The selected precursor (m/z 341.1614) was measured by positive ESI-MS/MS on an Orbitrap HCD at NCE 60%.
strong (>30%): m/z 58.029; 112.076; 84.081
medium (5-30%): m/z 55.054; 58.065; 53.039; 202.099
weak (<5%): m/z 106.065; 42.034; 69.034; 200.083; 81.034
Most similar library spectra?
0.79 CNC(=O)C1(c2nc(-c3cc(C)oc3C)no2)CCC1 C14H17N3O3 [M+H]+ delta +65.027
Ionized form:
[M+H]+
Write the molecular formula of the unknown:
C18H20N4O3
Predicted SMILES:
CNC(=O)C1(c2nc(-c3ccc(N4CCCC4=O)cc3)no2)CCC1
